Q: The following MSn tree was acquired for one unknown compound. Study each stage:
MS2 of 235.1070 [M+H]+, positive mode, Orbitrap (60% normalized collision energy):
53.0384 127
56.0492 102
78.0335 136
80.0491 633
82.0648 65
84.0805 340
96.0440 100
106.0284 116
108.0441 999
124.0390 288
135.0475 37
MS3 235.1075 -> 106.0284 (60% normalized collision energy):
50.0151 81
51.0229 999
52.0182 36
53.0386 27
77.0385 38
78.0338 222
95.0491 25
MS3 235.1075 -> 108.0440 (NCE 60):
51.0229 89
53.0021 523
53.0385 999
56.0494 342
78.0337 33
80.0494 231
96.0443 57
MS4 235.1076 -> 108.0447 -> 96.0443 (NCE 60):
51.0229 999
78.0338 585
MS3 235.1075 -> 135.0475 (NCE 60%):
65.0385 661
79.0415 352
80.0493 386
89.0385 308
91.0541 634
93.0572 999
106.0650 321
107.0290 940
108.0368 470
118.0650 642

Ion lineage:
C12H15N2O3+ -(C6H11NO2)-> C6H4NO+
C12H15N2O3+ -(C6H9NO2)-> C6H6NO+ -(C)-> C5H6NO+
FORMULA: C12H14N2O3
SMILES: O=C(O)C1CCCCN1C(=O)c1cccnc1
